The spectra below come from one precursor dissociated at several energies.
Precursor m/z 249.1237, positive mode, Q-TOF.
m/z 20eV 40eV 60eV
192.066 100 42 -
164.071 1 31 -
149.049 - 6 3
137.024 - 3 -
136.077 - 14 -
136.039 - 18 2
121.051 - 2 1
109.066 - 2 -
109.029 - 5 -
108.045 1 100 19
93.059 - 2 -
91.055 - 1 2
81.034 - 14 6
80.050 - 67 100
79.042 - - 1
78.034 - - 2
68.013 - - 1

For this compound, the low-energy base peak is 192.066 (C10H10NO3+) and the high-energy base peak is 80.050 (C5H6N+).
1. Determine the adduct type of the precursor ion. [M+H]+
2. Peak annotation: 192.066 C10H10NO3+; 164.071 C9H10NO2+; 136.077 C8H10NO+; 136.039 C7H6NO2+; 108.045 C6H6NO+; 80.050 C5H6N+
3. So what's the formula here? C13H16N2O3
4. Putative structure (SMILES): CCC(=O)Nc1ccc(O)c(C(=O)NC2CC2)c1
